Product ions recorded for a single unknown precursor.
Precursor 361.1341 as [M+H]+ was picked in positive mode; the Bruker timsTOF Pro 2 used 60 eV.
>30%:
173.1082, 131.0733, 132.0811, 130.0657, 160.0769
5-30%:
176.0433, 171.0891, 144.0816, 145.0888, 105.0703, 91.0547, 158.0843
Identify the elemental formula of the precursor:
C17H21N4O3S+
Which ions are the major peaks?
173.1082 C11H13N2+; 158.0843 C10H10N2+; 105.0703 C8H9+; 91.0547 C7H7+
Identify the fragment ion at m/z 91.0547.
C7H7+
What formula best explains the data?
C17H20N4O3S
Identify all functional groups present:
benzene ring, imidazole
Structure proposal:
CCCc1nc(CS(=O)(=O)c2nccn2-c2cc(C)cc(C)c2)no1
